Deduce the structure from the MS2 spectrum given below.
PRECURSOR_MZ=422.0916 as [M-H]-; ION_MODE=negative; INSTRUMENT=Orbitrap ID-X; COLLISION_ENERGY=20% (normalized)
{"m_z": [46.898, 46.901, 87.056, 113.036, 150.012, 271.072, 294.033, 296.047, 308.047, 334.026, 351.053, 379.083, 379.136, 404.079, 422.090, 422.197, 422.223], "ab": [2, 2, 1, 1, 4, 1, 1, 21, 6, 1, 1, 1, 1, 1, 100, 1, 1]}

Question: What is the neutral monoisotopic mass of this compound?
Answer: 423.0986
Question: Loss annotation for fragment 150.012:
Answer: C14H12N2O4
Question: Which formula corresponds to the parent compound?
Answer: C22H18ClN3O4
Question: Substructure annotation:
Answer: lactam, benzene ring, indole, piperazine, aryl chloride
Question: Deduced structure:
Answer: CN1CC(=O)N2C(Cc3cc4c(cc3C2c2c[nH]c3ccc(Cl)cc23)OCO4)C1=O
